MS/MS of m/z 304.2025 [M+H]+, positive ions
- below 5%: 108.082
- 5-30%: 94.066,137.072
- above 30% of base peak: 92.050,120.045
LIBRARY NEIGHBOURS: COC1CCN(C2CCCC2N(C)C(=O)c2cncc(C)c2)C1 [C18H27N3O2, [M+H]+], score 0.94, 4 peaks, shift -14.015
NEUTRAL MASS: 303.1947
FORMULA: C17H25N3O2
FRAGMENTS: 137.072 C7H9N2O+; 120.045 C7H6NO+; 94.066 C6H8N+; 92.050 C6H6N+
SMILES: COC1CCN(C2CCCC2NC(=O)c2cnccc2C)C1
INSTRUMENT: Bruker timsTOF Pro 2
COLLISION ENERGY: 60 eV
CCS: 174.5
